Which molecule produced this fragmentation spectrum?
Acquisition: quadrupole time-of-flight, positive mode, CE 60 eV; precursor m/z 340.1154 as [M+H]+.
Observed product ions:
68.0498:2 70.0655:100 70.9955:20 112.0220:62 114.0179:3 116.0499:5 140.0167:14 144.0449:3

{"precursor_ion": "C15H22N3O2S2+", "formula": "C15H21N3O2S2", "rdbe": "7", "smiles": "Cc1nc(CC(=O)N2CCCC2C(=O)N2CCSCC2)cs1"}
